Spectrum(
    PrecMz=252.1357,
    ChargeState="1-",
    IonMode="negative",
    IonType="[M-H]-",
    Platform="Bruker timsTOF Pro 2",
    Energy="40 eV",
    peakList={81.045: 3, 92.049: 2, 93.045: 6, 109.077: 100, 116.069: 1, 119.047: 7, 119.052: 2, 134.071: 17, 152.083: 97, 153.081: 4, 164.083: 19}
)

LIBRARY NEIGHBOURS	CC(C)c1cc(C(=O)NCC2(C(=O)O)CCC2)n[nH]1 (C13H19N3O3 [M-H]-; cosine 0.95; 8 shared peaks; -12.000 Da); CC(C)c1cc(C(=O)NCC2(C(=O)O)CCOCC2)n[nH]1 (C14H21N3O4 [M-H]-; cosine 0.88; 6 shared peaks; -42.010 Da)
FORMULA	C12H19N3O3
FRAGMENTS	164.083 C8H10N3O-; 152.083 C7H10N3O-; 134.071 C7H8N3-; 109.077 C6H9N2-; 93.045 C5H5N2-
GROUPS	carboxylic acid; amide; pyrazole
SMILES	CC(C)c1cc(C(=O)NCC(C)(C)C(=O)O)n[nH]1
